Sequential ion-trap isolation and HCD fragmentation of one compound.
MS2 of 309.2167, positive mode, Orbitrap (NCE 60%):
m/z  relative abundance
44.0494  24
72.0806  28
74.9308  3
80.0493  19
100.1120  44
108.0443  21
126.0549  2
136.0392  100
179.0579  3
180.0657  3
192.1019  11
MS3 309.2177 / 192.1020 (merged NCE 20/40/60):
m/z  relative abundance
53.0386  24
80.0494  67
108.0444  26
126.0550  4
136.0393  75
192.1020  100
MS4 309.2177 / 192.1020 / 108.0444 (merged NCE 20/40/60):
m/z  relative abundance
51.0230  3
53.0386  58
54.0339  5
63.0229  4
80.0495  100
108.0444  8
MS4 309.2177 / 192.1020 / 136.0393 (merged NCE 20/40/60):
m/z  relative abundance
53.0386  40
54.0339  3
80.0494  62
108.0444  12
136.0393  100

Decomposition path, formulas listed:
C17H29N2O3+, minus C6H15NO gives C11H14NO2+, minus C5H8O gives C6H6NO+
C17H29N2O3+, minus C6H15NO gives C11H14NO2+, minus C4H8 gives C7H6NO2+
ADDUCT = [M+H]+
FORMULA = C17H28N2O3
CLASS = Benzoic acids and derivatives
SMILES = CCCCOc1cc(C(=O)OCCN(CC)CC)ccc1N
NAME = Oxybuprocaine
